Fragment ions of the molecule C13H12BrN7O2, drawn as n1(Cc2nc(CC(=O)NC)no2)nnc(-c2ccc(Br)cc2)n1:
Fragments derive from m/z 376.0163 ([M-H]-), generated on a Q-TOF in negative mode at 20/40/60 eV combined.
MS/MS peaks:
78.919 56 Br-
97.041 8 C4H5N2O-
138.031 5 C5H4N3O2-
194.957 53
221.956 67
222.962 93 C7H4BrN4-
249.961 8
262.983 6
376.018 100 C13H11BrN7O2-
